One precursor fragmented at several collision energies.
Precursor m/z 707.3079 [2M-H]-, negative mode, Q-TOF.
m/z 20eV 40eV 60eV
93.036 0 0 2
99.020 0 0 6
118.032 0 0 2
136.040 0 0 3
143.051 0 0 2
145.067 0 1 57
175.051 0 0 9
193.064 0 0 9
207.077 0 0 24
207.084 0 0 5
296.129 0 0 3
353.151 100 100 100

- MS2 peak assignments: 353.151 C20H21N2O4-; 207.077 C10H11N2O3-; 145.067 C10H9O-
- Suggest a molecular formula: C20H22N2O4
- Candidate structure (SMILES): COc1ccccc1C(=O)NCC(=O)NC1CCCc2c(O)cccc21
